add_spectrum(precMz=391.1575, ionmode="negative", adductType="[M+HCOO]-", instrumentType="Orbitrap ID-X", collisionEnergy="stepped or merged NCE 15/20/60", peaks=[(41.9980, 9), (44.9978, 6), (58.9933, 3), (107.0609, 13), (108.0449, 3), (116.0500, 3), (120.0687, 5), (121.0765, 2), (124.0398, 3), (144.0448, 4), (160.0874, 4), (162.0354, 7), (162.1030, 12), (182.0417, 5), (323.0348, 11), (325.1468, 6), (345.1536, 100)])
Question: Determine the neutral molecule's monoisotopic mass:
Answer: 346.1605
Question: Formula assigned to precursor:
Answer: C19H21F2N4O3-
Question: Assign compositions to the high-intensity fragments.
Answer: 325.1468 C18H18FN4O-, 182.0417 C9H6F2NO-, 162.1030 C9H12N3-, 107.0609 C6H7N2-, 41.9980 CNO-
Question: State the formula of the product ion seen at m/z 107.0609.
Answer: C6H7N2-
Question: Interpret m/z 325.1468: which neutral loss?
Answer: CH3FO2
Question: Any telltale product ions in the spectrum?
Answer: 41.9980 = cyanate
Question: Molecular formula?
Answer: C18H20F2N4O
Question: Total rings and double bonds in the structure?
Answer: 10
Question: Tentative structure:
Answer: c1c(C2CC2)nn2c1CN(C(=O)NC(c1ccccc1)C(F)F)CC2
